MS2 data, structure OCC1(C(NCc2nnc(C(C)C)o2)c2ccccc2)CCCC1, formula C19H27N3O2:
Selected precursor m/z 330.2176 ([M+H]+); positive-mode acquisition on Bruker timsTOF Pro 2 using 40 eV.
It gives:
Peak m/z, I
67.054, 2
79.054, 3
91.054, 76
93.070, 3
105.070, 5
107.049, 4
113.071, 100
115.054, 6
117.070, 12
128.062, 5
129.070, 54
142.097, 21
143.086, 17
171.117, 19
CCS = 185.2
